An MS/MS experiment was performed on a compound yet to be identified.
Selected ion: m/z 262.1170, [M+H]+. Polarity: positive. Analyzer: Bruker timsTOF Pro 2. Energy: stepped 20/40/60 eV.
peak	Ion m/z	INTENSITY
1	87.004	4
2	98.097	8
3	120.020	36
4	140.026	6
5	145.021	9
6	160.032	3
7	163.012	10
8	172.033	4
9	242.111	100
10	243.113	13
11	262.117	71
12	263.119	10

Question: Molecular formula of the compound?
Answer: C11H14F3N3O
Question: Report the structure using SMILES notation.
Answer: O=C(c1cn[nH]c1C(F)(F)F)N1CCCCCC1
